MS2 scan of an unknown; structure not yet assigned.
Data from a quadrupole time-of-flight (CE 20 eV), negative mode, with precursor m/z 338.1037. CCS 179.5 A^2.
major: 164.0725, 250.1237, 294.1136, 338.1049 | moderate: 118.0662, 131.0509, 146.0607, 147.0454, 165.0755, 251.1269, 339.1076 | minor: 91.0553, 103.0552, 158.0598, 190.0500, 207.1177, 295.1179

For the [M-H]- case the neutral comes to 338.1037 + 1.0073 = 339.1110 Da.
Mass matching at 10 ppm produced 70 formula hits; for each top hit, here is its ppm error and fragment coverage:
C10H19FN5O5P +0.6 ppm, 92%
C19H17NO5 +0.9 ppm, 90%
C17H19F2NO2S +1.5 ppm, 92%
C14H20F3NO3S -1.8 ppm, 92%
Result: C19H17NO5 (+0.9 ppm, RDBE 12). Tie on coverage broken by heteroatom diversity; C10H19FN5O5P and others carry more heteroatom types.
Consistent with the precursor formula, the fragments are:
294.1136 C18H16NO3-, loss of carbon dioxide (CO2)
250.1237 C17H16NO-, loss of C2O4
164.0725 C9H10NO2-, loss of C10H6O3
147.0454 C9H7O2-, loss of C10H9NO3
131.0509 C9H7O-, loss of C10H9NO4
Structure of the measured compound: 2-[2-(3-oxo-1,3-dihydro-2-benzofuran-1-yl)acetamido]-3-phenylpropanoic acid, C19H17NO5, O=C(CC1OC(=O)c2ccccc21)NC(Cc1ccccc1)C(=O)O.
